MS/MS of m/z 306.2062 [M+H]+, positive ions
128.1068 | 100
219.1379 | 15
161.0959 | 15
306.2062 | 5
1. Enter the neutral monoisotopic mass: 305.1991
2. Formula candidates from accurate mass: C16H29F2NS (+0.2 ppm), C18H27NO3 (-0.6 ppm), C15H28FNO4 (-4.3 ppm); 7 CHNOPSFCl formulas within 5 ppm
3. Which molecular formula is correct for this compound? C18H27NO3
4. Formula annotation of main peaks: 219.1379 C14H19O2+, 161.0959 C11H13O+, 128.1068 C7H14NO+
5. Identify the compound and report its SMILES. CC(CN1CCOCC1)OC(=O)c1ccc(C(C)(C)C)cc1
6. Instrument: Orbitrap ID-X
7. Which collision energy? NCE 30
